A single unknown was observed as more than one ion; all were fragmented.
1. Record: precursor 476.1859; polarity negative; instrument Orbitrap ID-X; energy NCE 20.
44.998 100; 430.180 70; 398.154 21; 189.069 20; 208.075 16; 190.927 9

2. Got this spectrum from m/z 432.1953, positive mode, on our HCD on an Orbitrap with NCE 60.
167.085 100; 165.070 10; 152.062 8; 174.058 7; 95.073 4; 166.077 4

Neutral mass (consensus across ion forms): 431.1877 from 476.1859 as [M+HCOO]-, 431.1880 from 432.1953 as [M+H]+
FORMULA: C22H29N3O4S
FRAGMENTS: from the [M+HCOO]- precursor, 430.180 C22H28N3O4S-; 398.154 C21H24N3O3S-
SMILES: COC1(CNC(=O)NC(c2ccccc2)c2ccccc2)CCN(S(C)(=O)=O)CC1
